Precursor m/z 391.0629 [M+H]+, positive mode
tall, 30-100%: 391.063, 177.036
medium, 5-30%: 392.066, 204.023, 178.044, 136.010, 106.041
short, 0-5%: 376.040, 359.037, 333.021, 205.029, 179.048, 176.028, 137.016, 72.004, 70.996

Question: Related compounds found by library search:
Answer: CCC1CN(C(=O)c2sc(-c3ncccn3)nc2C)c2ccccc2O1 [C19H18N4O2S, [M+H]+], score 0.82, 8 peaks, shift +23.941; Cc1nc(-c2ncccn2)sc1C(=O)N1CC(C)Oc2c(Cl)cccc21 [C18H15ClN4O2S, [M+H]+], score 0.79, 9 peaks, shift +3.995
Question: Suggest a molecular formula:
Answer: C17H15ClN4O3S
Question: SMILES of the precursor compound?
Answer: COc1cc(OC)c(NC(=O)c2sc(-c3ncccn3)nc2C)cc1Cl
Question: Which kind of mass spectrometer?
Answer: Bruker timsTOF Pro 2
Question: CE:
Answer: stepped 20/40/60 eV
Question: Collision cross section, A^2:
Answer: 190.4
